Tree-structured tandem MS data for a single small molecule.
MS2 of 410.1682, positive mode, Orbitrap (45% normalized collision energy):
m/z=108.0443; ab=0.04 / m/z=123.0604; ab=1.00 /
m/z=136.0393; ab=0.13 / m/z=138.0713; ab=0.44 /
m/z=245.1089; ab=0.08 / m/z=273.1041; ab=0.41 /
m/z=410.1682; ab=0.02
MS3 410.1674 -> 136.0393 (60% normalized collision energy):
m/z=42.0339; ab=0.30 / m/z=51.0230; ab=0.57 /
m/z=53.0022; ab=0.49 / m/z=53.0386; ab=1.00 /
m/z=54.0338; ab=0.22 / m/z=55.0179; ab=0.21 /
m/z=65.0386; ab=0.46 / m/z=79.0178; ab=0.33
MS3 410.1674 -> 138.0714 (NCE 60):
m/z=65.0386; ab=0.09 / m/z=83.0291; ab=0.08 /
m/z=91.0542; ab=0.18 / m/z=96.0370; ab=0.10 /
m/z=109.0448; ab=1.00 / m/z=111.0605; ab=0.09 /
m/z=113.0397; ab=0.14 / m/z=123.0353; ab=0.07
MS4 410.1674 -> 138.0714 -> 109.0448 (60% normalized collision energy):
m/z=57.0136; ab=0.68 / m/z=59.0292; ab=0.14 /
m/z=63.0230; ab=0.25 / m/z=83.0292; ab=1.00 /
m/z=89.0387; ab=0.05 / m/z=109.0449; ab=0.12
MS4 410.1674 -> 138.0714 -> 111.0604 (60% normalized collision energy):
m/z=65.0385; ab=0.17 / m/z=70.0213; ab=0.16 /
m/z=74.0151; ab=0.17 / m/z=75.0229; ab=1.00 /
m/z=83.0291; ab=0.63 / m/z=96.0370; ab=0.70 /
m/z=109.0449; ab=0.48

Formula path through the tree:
C23H22F2N3O2+ -(C16H16F2N2)-> C7H6NO2+
C23H22F2N3O2+ -(C15H13FN2O2)-> C8H9FN+ -(CH3N)-> C7H6F+
C23H22F2N3O2+ -(C15H13FN2O2)-> C8H9FN+ -(CHN)-> C7H8F+
What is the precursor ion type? [M+H]+
Anyone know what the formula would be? C23H21F2N3O2
Identify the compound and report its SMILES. Cc1cc(CNC(=O)c2cncc(C(=O)NCc3ccc(F)c(C)c3)c2)ccc1F
